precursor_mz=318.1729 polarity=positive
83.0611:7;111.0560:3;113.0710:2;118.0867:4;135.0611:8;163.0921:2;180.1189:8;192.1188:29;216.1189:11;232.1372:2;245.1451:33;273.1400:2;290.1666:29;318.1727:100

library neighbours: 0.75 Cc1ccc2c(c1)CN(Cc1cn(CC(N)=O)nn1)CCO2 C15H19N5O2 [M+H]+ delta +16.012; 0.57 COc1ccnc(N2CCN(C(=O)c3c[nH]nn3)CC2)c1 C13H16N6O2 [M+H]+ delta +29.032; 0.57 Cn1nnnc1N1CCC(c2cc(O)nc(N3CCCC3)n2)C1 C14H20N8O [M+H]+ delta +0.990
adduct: [M+H]+
formula: C16H20FN5O
name: 2-(4-{[2-(4-fluorophenyl)piperidin-1-yl]methyl}-1H-1,2,3-triazol-1-yl)acetamide
smiles: NC(=O)Cn1cc(CN2CCCCC2c2ccc(F)cc2)nn1
instrument: Bruker timsTOF Pro 2
collision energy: 20 eV
ccs: 174.3
